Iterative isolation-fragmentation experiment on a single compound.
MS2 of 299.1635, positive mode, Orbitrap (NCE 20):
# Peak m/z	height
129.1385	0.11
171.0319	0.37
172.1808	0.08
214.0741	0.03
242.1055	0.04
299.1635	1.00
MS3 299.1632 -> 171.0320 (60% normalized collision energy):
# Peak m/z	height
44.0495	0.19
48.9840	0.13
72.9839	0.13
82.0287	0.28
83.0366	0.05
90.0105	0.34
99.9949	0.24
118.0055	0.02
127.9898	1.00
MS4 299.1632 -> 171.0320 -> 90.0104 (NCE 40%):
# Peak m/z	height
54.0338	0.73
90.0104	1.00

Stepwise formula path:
C14H24ClN4O+ -(C7H16N2)-> C7H8ClN2O+
adduct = [M+H]+
formula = C14H23ClN4O
smiles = CN1CCN(CCNC(=O)c2cc(Cl)c[nH]2)CC1(C)C
